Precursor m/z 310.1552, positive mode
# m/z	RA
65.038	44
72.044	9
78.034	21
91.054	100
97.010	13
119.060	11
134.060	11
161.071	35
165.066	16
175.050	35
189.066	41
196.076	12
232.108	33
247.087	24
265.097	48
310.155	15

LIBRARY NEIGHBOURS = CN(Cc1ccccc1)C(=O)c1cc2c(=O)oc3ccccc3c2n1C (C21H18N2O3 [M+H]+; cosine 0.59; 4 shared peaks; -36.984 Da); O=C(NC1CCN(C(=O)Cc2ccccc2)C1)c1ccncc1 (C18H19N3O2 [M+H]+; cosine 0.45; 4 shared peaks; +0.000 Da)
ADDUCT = [M+H]+
CANDIDATE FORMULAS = C18H19N3O2 (+0.6 ppm), C15H23ClF3N (+2.6 ppm), C15H20FN3O3 (-3.1 ppm), C13H20ClN7 (+3.4 ppm); 14 CHNOPSFCl formulas within 5 ppm
FORMULA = C18H19N3O2
FRAGMENTS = 265.097 C16H13N2O2+; 247.087 C16H11N2O+; 232.108 C12H14N3O2+; 189.066 C10H9N2O2+; 175.050 C9H7N2O2+; 161.071 C9H9N2O+; 119.060 C7H7N2+; 91.054 C7H7+
NEUTRAL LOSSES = C2H7N (dimethylamine or ethylamine) to 265.097; C6H6 (benzene) to 232.108
DIAGNOSTIC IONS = 91.054 = benzyl/tropylium
GROUPS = amide; phenol; benzene ring; imidazole
SMILES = Cc1nc2c(O)cc(C(=O)N(C)C)cc2n1Cc1ccccc1
INSTRUMENT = Orbitrap ID-X, MSn scans merged into one pseudo-MS2
COLLISION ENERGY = merged NCE 20/30/40/45/60
